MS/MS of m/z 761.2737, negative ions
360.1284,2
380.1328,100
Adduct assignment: [2M-H]-
Chemical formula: C20H17F2N5O
Assign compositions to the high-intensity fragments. 380.1328 C20H16F2N5O-
Double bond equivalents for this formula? 14
Instrument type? Bruker timsTOF Pro 2
Which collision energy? 60 eV
CCS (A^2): 266.3
